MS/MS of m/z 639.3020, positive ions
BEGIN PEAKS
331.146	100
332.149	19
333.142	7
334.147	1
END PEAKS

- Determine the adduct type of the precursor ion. [2M+Na]+
- Formula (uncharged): C16H24N2O2S
- Instrument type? Bruker timsTOF Pro 2
- Collision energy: 40 eV
- Collision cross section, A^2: 256.2
